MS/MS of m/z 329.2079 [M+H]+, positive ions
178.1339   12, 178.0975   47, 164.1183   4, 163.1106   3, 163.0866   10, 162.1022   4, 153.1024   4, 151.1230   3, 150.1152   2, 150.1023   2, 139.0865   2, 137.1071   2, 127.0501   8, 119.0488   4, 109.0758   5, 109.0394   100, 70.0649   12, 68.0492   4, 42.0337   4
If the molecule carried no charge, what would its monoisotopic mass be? 328.2012. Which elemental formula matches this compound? C17H24N6O. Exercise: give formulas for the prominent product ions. 178.1339 C10H16N3+, 178.0975 C9H12N3O+, 163.0866 C9H11N2O+, 162.1022 C9H12N3+, 109.0394 C5H5N2O+, 70.0649 C4H8N+, 68.0492 C4H6N+, 42.0337 C2H4N+. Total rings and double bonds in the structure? 9. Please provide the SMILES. Cc1cc(N2CCN(C(=O)c3ccnn3C)CC2)nc(C(C)C)n1. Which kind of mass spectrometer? Orbitrap ID-X. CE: NCE 60%.
